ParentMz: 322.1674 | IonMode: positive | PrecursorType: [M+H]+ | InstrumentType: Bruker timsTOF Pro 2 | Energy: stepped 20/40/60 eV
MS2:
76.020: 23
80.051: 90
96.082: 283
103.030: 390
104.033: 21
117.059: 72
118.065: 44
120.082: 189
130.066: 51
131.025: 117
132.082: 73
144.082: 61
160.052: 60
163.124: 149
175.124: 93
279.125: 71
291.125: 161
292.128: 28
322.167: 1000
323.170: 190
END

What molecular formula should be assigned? C18H19N5O. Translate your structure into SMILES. CN1CCC(CNC(=O)c2ccc(C#N)cn2)C1c1cccnc1.
